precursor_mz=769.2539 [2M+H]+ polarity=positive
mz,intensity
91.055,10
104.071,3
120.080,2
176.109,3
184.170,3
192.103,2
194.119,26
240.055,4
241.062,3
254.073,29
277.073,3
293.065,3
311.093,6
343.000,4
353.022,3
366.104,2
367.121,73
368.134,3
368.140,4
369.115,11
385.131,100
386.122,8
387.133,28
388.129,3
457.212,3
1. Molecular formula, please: C21H21ClN2O3
2. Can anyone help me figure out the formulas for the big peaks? 385.131 C21H22ClN2O3+; 367.121 C21H20ClN2O2+; 194.119 C11H16NO2+; 176.109 C11H14NO+; 91.055 C7H7+
3. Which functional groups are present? carboxylic acid, amide, benzene ring, indole, aryl chloride
4. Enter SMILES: CC(CN(Cc1ccccc1)C(=O)Cc1c[nH]c2cc(Cl)ccc12)C(=O)O
5. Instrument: Bruker timsTOF Pro 2
6. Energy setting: 40 eV
7. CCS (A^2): 271.6
